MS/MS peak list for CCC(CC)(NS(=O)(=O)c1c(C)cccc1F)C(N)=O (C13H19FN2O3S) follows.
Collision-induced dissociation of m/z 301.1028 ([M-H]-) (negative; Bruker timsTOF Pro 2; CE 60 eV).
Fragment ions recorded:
Intense [>30%] at m/z 77.966 [NO2S-] 89.040 [C7H5-] 109.047 [C7H6F-] 124.057.
Moderate [5-30%] at m/z 103.042 104.050 120.045 134.006 [C7H4NS-] 136.023 [C7H6NS-] 168.012 [C7H6NO2S-] 188.020 [C7H7FNO2S-].
Faint [<5%] at m/z 102.035 125.040 131.038 150.000.
